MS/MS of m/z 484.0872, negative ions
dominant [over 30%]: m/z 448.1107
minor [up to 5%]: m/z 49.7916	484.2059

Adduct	[M+Cl]-
Candidate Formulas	C20H21F5NO3P (-0.3 ppm), C21H24ClN3O4S (+0.4 ppm), C17H31ClF2NO2PS2 (-2.8 ppm); 141 CHNOPSFCl formulas within 5 ppm
Formula	C21H24ClN3O4S
Smiles	CCC1CC(C(=O)Nc2ccc(C)c(S(=O)(=O)Nc3ccc(Cl)cc3)c2)CC(=O)N1
Instrument	Orbitrap ID-X
Collision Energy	20% (normalized)
